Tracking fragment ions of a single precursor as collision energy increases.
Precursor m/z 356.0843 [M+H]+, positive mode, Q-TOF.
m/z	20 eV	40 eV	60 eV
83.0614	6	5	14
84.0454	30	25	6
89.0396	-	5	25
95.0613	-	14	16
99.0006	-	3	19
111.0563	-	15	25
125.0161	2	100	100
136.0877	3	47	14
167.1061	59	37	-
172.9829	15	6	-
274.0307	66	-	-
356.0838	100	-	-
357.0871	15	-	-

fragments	274.0307 C11H13ClNO3S+, 172.9829 C7H6ClOS+, 136.0877 C7H10N3+, 111.0563 C5H7N2O+, 95.0613 C5H7N2+, 89.0396 C7H5+, 84.0454 C4H6NO+, 83.0614 C4H7N2+
formula	C15H18ClN3O3S
smiles	c1cc(Cl)c(C)c(S(=O)(=O)NC2CCOC2c2cnn(C)c2)c1
name	3-chloro-2-methyl-N-[(2R,3S)-2-(1-methyl-1H-pyrazol-4-yl)oxolan-3-yl]benzene-1-sulfonamide
